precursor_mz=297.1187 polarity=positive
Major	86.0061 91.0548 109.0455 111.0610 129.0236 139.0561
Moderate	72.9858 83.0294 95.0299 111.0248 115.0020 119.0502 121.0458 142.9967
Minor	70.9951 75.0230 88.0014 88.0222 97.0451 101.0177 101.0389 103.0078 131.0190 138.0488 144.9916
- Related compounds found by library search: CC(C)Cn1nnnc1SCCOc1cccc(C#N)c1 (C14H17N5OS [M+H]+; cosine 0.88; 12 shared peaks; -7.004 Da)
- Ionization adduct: [M+H]+
- What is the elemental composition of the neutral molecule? C13H17FN4OS
- Putative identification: 5-{[2-(2-fluorophenoxy)ethyl]sulfanyl}-1-(2-methylpropyl)-1H-1,2,3,4-tetrazole
- 2D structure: CC(C)Cn1nnnc1SCCOc1ccccc1F
- Which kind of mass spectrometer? Bruker timsTOF Pro 2
- Collision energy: 40 eV
- CCS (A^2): 163.5
